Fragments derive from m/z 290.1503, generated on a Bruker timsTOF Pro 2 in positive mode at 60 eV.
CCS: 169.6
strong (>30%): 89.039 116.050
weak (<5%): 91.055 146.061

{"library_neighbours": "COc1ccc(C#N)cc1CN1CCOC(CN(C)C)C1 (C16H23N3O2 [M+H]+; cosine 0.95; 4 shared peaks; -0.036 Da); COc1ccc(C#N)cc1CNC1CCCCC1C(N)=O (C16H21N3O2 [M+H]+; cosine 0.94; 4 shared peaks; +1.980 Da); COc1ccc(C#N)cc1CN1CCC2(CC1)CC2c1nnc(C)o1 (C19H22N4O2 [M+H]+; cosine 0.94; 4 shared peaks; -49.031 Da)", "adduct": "[M+H]+", "formula": "C15H19N3O3", "name": "1-[(5-cyano-2-methoxyphenyl)methyl]-3-hydroxypiperidine-3-carboxamide", "smiles": "COc1ccc(C#N)cc1CN1CCCC(O)(C(N)=O)C1"}
